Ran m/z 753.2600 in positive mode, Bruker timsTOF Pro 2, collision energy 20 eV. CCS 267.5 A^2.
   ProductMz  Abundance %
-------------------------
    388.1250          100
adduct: [2M+Na]+
formula: C18H18F3N3O2
